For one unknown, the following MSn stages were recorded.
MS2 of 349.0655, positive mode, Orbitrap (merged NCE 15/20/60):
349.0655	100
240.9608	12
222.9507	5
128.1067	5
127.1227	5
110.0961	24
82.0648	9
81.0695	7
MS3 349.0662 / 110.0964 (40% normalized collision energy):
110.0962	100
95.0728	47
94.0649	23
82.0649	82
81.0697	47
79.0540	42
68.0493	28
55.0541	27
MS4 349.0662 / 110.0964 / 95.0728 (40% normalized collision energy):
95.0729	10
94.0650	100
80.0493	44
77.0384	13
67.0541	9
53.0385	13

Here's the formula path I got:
C15H18BrN4O+, minus C8H6BrN3O gives C7H12N+, minus CH3 gives C6H9N+
Adduct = [M+H]+
Formula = C15H17BrN4O
Class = Benzenoids > Benzene and substituted derivatives > Benzoic acids and derivatives
Smiles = O=C(NC1CN2CCC1CC2)c1cc(Br)cc2[nH]cnc12
